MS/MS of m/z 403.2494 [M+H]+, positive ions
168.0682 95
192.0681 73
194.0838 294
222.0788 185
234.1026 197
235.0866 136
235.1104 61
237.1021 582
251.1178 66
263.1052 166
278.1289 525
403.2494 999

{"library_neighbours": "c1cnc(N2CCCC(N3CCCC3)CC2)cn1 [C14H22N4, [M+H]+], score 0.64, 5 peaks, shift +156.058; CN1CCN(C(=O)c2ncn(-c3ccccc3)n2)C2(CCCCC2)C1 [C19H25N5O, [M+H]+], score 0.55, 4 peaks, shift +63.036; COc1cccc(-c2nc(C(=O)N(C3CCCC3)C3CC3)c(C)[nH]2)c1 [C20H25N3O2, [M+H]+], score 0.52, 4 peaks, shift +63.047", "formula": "C25H30N4O", "fragments": "278.1289 C17H16N3O+; 237.1021 C15H13N2O+; 194.0838 C13H10N2+", "name": "4-(4-cyclohexylpiperazin-1-yl)-2-(4-methoxyphenyl)quinazoline", "smiles": "COc1ccc(-c2nc(N3CCN(C4CCCCC4)CC3)c3ccccc3n2)cc1", "instrument": "Orbitrap ID-X, MSn scans merged into one pseudo-MS2", "collision_energy": "stepped or merged NCE 20/40/60"}
